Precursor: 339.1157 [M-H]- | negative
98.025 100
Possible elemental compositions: C12H17FN8OS (-0.1 ppm), C19H17FN2O3 (+1.9 ppm), C13H26Cl2N4S (-7.5 ppm), C12H22FN2O6P (+8.9 ppm); 72 CHNOPSFCl formulas within 10 ppm
Identify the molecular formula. C19H17FN2O3
Elucidated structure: c1cc(CN2C(=O)CCC2=O)ccc1C(=O)Nc1ccc(F)cc1C
Instrument: Bruker timsTOF Pro 2
Energy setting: 60 eV
Collision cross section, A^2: 188.8
